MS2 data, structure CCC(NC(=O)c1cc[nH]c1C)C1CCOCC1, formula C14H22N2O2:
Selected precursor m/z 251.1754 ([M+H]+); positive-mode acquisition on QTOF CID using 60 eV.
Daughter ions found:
strong (>30%): 108.0450
medium (5-30%): 80.0498 82.0656
